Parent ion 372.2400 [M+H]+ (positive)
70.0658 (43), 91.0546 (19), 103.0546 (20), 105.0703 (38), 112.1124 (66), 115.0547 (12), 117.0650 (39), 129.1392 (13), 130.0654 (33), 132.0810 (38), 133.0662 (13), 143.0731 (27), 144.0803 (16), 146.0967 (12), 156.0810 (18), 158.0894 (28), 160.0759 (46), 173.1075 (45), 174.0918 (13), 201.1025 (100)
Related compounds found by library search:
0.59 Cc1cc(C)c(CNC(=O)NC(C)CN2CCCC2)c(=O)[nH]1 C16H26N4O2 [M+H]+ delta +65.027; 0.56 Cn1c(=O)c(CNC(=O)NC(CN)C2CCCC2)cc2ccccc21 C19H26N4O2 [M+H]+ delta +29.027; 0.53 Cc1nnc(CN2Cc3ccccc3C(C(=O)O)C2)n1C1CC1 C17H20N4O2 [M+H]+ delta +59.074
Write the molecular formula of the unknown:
C20H29N5O2
Ion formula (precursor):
C20H30N5O2+
Any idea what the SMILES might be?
CCCN1CCC(NC(=O)NC(C)c2ccc(-n3c(C)c[nH]c3=O)cc2)C1
Instrument:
Bruker timsTOF Pro 2
Energy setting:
60 eV
Collision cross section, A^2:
186.8
